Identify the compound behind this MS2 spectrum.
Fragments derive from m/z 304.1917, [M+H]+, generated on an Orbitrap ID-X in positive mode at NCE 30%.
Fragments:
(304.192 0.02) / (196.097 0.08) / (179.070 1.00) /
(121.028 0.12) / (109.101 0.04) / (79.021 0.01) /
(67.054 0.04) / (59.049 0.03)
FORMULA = C18H25NO3
SMILES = COCCOc1ccc(C(=O)NCCC2=CCCCC2)cc1
NAME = N-[2-(1-cyclohexen-1-yl)ethyl]-4-(2-methoxyethoxy)benzamide
